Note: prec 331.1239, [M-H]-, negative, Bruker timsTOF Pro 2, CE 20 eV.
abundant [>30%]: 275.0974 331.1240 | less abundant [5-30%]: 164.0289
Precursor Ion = C16H19N4O2S-
Fragments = 275.0974 C13H15N4OS-; 164.0289 C7H6N3S-
Formula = C16H20N4O2S
Rdbe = 9
Groups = amide; piperidine; thiophene; pyrazole
Smiles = CCC(=O)N1CCCCC1C(=O)Nc1cc(-c2cccs2)n[nH]1
